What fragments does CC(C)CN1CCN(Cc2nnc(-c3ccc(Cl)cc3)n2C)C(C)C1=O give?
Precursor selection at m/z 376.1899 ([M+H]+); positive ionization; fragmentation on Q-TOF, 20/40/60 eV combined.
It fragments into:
# Product m/z,height,assignment
86.096,11,C5H12N+
98.097,15,C6H12N+
112.100,12,C6H12N2+
112.112,8,C7H14N+
155.155,100,C9H19N2+
183.150,76,C10H19N2O+
194.048,6,C9H9ClN3+
206.048,13,C10H9ClN3+
208.050,6,
249.090,7,C12H14ClN4+
348.195,11,C18H27ClN5+
376.190,39,C19H27ClN5O+
Collision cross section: 196.2
